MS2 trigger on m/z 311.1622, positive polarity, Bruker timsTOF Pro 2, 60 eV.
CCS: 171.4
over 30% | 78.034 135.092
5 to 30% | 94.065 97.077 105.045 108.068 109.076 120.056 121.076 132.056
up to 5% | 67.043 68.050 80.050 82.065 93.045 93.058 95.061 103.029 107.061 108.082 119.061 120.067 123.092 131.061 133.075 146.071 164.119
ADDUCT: [M+H]+
NEUTRAL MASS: 310.1542
PRECURSOR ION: C16H19N6O+
FRAGMENTS: 135.092 C8H11N2+, 132.056 C7H6N3+, 120.056 C6H6N3+, 109.076 C6H9N2+, 78.034 C5H4N+
FORMULA: C16H18N6O
RDBE: 11
GROUPS: tertiary amine, pyridine, pyrazole
SMILES: Cc1cc(C)n(C2CN(Cc3nc(-c4cccnc4)no3)C2)n1
